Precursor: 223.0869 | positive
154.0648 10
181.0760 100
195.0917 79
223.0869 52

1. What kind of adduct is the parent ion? [M+H-H2O]+
2. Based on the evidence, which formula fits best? C14H12N2O2
3. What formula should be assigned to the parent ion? C14H11N2O+
4. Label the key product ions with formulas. 195.0917 C13H11N2+; 181.0760 C12H9N2+
5. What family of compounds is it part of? Alkaloids and derivatives > Harmala alkaloids
6. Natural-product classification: Alkaloids > Tryptophan alkaloids > Carboline alkaloids
7. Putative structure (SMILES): O=C(O)CCc1nccc2c1[nH]c1ccccc12
8. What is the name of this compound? 3-(9H-pyrido(3,4-b)indol-1-yl)propanoic acid
9. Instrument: Orbitrap ID-X
10. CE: 45% (normalized)
